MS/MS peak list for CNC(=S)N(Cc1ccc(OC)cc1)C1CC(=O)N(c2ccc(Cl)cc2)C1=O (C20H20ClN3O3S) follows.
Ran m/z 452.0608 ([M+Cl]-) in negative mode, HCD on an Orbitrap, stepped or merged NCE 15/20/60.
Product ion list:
126.0117 | 4 C6H5ClN-; 141.0129 | 16 C5H5N2OS-; 209.0746 | 44 C10H13N2OS-; 295.0179 | 17; 305.0513 | 7;
416.0840 | 100 C20H19ClN3O3S-; 452.0620 | 2
